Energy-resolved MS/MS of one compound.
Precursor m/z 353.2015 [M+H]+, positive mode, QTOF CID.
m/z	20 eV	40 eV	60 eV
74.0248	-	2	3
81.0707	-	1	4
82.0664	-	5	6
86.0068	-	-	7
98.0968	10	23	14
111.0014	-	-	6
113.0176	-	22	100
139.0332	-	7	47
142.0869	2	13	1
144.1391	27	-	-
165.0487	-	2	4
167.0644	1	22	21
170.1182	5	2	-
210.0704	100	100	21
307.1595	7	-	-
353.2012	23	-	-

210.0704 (C9H12N3OS+) dominates at low energy and 113.0176 (C4H5N2S+) at high energy.
Major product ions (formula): 210.0704 C9H12N3OS+; 167.0644 C8H11N2S+; 144.1391 C8H18NO+; 142.0869 C7H12NO2+; 139.0332 C6H7N2S+; 113.0176 C4H5N2S+; 98.0968 C6H12N+. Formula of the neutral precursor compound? C17H28N4O2S. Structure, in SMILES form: CCOC1(C)CCN(C(=O)NC2CCN(c3nccs3)CC2)CC1. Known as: 4-ethoxy-4-methyl-N-[1-(1,3-thiazol-2-yl)piperidin-4-yl]piperidine-1-carboxamide.
